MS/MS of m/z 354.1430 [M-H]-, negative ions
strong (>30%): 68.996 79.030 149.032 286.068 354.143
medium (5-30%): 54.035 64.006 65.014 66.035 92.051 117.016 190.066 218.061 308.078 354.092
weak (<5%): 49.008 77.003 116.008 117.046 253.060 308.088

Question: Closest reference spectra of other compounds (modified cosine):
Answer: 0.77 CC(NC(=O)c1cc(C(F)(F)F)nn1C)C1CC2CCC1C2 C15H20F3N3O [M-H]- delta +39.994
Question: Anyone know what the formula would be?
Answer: C17H20F3N3O2
Question: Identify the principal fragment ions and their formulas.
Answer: 308.078 C15H11F3N2O2-, 149.032 C5H4F3N2-, 92.051 C6H6N-, 79.030 C4H3N2-, 68.996 CF3-
Question: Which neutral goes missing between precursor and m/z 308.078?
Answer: C2H8N
Question: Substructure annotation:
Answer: amide, methoxy, benzene ring, pyrazole, trifluoromethyl
Question: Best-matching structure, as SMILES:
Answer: COc1ccc(C(C)(C)C)cc1NC(=O)c1cc(C(F)(F)F)nn1C
Question: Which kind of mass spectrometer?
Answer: Orbitrap ID-X, MSn scans merged into one pseudo-MS2
Question: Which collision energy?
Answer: stepped or merged NCE 20/40/45/60
